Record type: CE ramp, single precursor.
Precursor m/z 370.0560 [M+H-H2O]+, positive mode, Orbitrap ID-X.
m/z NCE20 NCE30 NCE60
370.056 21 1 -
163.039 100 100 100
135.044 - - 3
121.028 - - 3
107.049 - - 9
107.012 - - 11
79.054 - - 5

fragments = 163.039 C9H7O3+; 107.012 C6H3O2+
formula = C19H17NO4S2
smiles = c1ccsc1C(O)(CNC(=O)c1cccc2c1OCCO2)c1ccsc1
